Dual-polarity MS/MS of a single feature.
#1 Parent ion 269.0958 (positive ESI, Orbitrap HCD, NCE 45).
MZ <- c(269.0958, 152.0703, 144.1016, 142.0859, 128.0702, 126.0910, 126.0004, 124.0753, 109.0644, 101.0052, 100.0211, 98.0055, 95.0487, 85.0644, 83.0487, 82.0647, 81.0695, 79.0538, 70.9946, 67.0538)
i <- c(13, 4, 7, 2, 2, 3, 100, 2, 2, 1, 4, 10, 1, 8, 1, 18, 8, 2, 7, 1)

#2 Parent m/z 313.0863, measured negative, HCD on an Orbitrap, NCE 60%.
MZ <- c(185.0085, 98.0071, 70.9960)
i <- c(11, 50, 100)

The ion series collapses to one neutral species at 268.0885 from 269.0958 as [M+H]+; 268.0881 from 313.0863 as [M+HCOO]-.
Question: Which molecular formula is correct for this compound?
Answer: C12H16N2O3S
Question: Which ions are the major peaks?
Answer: from the [M+H]+ precursor, 126.0004 C5H4NOS+; 98.0055 C4H4NS+; 85.0644 C5H9O+; 82.0647 C5H8N+; 81.0695 C6H9+
Question: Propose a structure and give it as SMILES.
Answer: c1(C(=O)N2CCC(CC(=O)O)CC2)scnc1C
